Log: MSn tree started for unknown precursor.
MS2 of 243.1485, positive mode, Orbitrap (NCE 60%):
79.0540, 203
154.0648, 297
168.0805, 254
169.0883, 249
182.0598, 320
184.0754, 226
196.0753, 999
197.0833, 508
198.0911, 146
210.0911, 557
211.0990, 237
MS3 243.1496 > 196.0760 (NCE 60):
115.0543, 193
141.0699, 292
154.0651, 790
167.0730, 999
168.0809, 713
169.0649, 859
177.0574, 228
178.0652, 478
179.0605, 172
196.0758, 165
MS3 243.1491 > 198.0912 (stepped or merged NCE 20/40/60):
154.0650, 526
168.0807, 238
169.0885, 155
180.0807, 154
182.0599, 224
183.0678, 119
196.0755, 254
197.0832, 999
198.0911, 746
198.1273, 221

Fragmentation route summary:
C15H19N2O+ -(C2H9N)-> C13H10NO+
C15H19N2O+ -(C2H7N)-> C13H12NO+
Q: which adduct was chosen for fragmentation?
[M+H]+
Which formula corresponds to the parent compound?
C15H18N2O
NP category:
Alkaloids; Pseudoalkaloids
SMILES:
CC=C1C2C=C(C)CC1(N)c1ccc(=O)[nH]c1C2
So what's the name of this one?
Huperzine A
Documented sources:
Huperzia serrata, Phlegmariurus varius, Huperzia selago and others
